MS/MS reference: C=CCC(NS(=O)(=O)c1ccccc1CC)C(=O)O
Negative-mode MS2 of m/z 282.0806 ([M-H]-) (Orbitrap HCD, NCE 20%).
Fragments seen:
Abundant [> 30 %]: [169.0321 [C8H9O2S-]	282.0798 [C13H16NO4S-]]
Less abundant [5–30 %]: [174.0550	184.0429 [C8H10NO2S-]]
Low abundance [≤ 5 %]: [72.0086 [C2H2NO2-]]
